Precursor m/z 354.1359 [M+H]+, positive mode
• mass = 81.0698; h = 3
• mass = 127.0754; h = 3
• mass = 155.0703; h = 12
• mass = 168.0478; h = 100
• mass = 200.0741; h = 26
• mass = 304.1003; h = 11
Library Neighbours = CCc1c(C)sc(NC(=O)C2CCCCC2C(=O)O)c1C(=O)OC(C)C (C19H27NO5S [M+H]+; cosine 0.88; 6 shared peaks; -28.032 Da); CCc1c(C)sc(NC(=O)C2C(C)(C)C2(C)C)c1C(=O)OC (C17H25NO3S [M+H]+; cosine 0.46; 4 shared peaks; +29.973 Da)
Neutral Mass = 353.1297
Candidate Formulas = C10H18ClF2N9O (-1.3 ppm), C10H20FN7O4S (+1.3 ppm), C17H23NO5S (-3.0 ppm), C14H25Cl2N3O3 (+3.8 ppm), C13H19N7O3S (+4.6 ppm); 35 CHNOPSFCl formulas within 5 ppm
Formula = C17H23NO5S
Precursor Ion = C17H24NO5S+
Class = Thiophenes / Thiophene carboxylic acids and derivatives
Smiles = CCCc1cc(C(=O)OC)c(NC(=O)C2CCCCC2C(=O)O)s1
Name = 2-({[3-(methoxycarbonyl)-5-propylthien-2-yl]amino}carbonyl)cyclohexanecarboxylic acid
Instrument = Orbitrap ID-X
Collision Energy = 20% (normalized)
